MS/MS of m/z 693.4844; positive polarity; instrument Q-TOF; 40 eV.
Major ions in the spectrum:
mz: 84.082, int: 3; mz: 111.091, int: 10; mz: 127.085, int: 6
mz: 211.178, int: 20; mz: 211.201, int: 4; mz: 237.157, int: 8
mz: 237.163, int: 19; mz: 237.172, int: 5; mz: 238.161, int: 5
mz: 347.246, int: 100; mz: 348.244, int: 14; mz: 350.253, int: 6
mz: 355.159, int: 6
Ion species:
[2M+H]+
Determine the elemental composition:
C19H30N4O2
Substance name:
1-(1-cyclohexanecarbonylpiperidin-4-yl)-3-[2-(1H-pyrrol-1-yl)ethyl]urea
Output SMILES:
O=C(NCCn1cccc1)NC1CCN(C(=O)C2CCCCC2)CC1
